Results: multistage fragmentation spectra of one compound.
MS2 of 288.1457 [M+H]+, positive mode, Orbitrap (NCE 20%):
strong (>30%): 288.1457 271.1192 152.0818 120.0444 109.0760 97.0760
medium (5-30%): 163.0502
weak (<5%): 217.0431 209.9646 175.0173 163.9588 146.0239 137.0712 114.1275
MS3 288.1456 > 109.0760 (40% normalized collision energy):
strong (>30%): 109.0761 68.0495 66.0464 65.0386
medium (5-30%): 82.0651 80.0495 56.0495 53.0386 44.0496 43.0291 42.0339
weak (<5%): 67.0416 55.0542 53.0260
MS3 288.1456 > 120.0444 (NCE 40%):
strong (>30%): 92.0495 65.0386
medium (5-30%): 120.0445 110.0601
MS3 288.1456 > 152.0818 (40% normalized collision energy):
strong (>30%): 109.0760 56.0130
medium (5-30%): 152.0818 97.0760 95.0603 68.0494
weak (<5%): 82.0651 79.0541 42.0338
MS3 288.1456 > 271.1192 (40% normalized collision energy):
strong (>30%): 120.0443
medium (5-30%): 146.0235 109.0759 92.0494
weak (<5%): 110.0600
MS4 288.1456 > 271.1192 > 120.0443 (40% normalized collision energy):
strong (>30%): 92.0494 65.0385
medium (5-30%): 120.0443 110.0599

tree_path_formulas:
C14H18N5O2+ -(C8H9N3O2)-> C6H9N2+
C14H18N5O2+ -(C7H12N4O)-> C7H6NO+
C14H18N5O2+ -(C7H8N2O)-> C7H10N3O+
C14H18N5O2+ -(H3N)-> C14H15N4O2+ -(C7H9N3O)-> C7H6NO+
Q: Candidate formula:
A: C14H17N5O2
Q: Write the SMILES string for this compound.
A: Cc1cc(CNC(=O)Nc2ccc(C(N)=O)cc2)n(C)n1
